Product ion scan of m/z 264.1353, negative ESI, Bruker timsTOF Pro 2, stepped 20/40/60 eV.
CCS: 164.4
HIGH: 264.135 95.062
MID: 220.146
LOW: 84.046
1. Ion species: [M-H]-
2. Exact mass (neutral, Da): 265.1426
3. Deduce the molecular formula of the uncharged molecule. C13H19N3O3
4. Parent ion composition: C13H18N3O3-
5. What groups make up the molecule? carboxylic acid; amide; pyrazole
6. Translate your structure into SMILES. Cc1cc(C)n(CCCNC(=O)C2CC2C(=O)O)n1
